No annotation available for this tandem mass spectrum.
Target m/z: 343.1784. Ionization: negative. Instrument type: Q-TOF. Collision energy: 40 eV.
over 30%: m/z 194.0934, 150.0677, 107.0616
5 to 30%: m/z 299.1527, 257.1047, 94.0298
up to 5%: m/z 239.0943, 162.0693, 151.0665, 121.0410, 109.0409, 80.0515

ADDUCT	[M-H]-
FORMULA	C18H24N4O3
SMILES	CC(C)Oc1ncccc1CNC(=O)c1n[nH]c2c1CC(C)OC2C
